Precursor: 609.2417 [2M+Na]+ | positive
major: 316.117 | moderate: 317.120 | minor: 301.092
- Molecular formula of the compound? C15H19NO5
- Which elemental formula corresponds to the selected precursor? C30H38N2NaO10+
- Fragmentation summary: 316.117 C15H19NNaO5+
- Instrument: Bruker timsTOF Pro 2
- Collision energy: 60 eV
- CCS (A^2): 223.6
